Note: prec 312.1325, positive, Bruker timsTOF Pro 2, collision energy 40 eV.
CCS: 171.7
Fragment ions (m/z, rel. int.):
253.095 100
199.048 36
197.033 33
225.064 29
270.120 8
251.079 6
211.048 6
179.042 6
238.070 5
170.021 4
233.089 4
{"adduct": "[M+H]+", "neutral_mass": "311.1245", "formula": "C15H16F3N3O", "smiles": "CC(=O)NC1CCN(c2ccc(C#N)c(C(F)(F)F)c2)CC1", "name": "N-{1-[4-cyano-3-(trifluoromethyl)phenyl]piperidin-4-yl}acetamide"}
